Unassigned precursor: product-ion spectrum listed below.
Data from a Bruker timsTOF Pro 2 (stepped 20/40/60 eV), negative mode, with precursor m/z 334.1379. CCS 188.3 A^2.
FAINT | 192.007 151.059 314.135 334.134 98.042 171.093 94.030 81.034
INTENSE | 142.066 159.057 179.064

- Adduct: [M-H]-
- What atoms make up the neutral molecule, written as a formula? C17H19F2N3O2
- Contained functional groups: alcohol; urea; benzene ring; pyridine; pyrrolidine
- Deduced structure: O=C(NCCc1ccc2ccccc2n1)N1CC(F)(F)CC1CO
